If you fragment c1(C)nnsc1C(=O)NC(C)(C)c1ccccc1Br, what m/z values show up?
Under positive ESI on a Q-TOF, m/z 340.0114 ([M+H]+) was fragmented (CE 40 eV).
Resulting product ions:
tall, >30%: [101.017]
medium, 5-30%: [144.023, 168.965]
